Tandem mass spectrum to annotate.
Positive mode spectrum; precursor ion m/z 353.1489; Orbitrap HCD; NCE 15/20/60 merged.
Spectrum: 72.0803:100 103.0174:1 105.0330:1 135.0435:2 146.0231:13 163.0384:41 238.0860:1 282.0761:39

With [M+H]+ as the ion type, we get M = 353.1489 - 1.0073 = 352.1416.
Formula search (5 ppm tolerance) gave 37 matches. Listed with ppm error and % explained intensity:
C20H20N2O4 -1.9 ppm, 100%
C11H22FN6O4P -2.3 ppm, 93%
C13H20N8O2S -3.9 ppm, 100%
C15H23F3N2O2S -4.6 ppm, 93%
Coverage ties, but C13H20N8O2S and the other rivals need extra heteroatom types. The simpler C20H20N2O4 is right (-1.9 ppm; RDBE 12).
Explained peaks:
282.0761 C16H12NO4+, loss of pyrrolidine (C4H9N)
163.0384 C9H7O3+, loss of C11H14N2O
146.0231 C8H4NO2+, loss of C12H17NO2
72.0803 C4H10N+, loss of C16H11NO4
Formula C20H20N2O4 - structure COC(=O)c1ccc(C(=O)Nc2ccccc2C(=O)N2CCCC2)cc1.
